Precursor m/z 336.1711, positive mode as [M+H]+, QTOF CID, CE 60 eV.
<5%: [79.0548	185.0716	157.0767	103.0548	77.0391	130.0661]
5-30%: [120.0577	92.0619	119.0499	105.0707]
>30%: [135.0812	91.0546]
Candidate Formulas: C20H21N3O2 (+1.3 ppm), C15H22ClN7 (+3.9 ppm), C13H18FN9O (+5.9 ppm); 37 CHNOPSFCl formulas within 10 ppm
Formula: C20H21N3O2
Fragments: 135.0812 C9H11O+; 92.0619 C7H8+; 91.0546 C7H7+
Groups: amide, methoxy, benzene ring, pyrazole
Name: N-[(4-methoxy-3-methylphenyl)methyl]-4-(4-methyl-1H-pyrazol-1-yl)benzamide
Smiles: COc1ccc(CNC(=O)c2ccc(-n3cc(C)cn3)cc2)cc1C
